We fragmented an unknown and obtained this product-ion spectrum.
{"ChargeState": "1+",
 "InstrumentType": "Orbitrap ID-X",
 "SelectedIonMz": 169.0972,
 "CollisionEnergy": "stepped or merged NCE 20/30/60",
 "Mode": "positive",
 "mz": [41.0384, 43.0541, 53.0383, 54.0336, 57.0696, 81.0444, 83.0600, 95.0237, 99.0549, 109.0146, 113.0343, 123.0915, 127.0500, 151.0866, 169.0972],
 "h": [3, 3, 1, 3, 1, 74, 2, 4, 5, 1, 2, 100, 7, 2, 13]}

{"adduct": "[M+H]+", "formula": "C8H12N2O2", "smiles": "CC(C)n1ccc(CC(=O)O)n1"}
